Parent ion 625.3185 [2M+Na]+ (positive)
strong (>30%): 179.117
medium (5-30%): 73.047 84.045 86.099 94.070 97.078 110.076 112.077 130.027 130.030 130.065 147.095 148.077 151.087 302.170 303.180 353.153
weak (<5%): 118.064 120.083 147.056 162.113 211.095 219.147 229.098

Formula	C14H19N7O
Precursor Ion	C28H38N14NaO2+
Fragments	179.117 C10H15N2O+, 151.087 C8H11N2O+, 148.077 C9H10NO+, 130.027 C6H5NNaO+, 84.045 C4H6NO+
Groups	amide; piperidine
Smiles	O=C(NCC1CC1)C1CCCN(c2ccc3nnnn3n2)C1
Instrument	Bruker timsTOF Pro 2
Collision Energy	60 eV
Ccs	240.2
